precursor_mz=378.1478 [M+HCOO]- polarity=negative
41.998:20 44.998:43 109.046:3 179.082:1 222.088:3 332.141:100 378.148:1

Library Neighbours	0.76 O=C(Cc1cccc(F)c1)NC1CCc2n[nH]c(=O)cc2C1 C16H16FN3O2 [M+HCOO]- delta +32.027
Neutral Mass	333.1489
Candidate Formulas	C17H20FN3O3 (+2.2 ppm), C14H27ClF3NS (-2.7 ppm), C15H25FNO4P (-2.8 ppm); 24 CHNOPSFCl formulas within 5 ppm
Formula	C17H20FN3O3
Fragments	332.141 C17H19FN3O3-; 41.998 CNO-
Smiles	Cc1noc(C2CC(O)C(CNC(=O)Cc3ccc(F)cc3)C2)n1
Instrument	Orbitrap ID-X
Collision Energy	merged NCE 15/20/60
